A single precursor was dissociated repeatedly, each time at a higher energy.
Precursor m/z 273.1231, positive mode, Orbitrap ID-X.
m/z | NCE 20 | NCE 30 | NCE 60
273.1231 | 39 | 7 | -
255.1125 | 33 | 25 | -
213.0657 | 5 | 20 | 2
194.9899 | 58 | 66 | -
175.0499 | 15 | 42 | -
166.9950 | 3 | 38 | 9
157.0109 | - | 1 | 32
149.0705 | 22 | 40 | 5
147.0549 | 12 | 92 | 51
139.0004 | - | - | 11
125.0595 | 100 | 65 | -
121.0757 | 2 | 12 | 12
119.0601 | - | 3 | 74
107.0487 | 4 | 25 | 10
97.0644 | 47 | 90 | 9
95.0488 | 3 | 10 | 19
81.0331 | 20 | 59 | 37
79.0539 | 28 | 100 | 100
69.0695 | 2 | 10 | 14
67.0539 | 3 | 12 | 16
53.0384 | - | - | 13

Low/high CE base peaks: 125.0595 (C7H9O2+) / 79.0539 (C6H7+).
adduct	[M+H]+
fragments	255.1125 C15H15N2O2+; 213.0657 C12H9N2O2+; 175.0499 C9H7N2O2+; 149.0705 C8H9N2O+; 147.0549 C8H7N2O+; 125.0595 C7H9O2+; 121.0757 C7H9N2+; 119.0601 C7H7N2+
formula	C15H16N2O3
smiles	O=C1CN(C(=O)C2CC3CCC2O3)c2ccccc2N1
